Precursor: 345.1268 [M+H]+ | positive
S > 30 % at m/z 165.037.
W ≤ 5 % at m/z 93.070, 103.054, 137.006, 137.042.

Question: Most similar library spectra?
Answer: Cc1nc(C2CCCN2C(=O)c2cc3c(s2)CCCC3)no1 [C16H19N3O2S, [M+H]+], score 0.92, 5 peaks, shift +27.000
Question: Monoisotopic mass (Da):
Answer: 344.1195
Question: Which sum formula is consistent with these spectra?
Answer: C18H20N2O3S
Question: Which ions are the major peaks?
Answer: 165.037 C9H9OS+
Question: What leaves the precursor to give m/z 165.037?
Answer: C9H12N2O2
Question: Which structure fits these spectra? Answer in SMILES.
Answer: COc1cccc(NC(=O)CNC(=O)c2cc3c(s2)CCCC3)c1
Question: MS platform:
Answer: Orbitrap ID-X
Question: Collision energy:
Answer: NCE 60
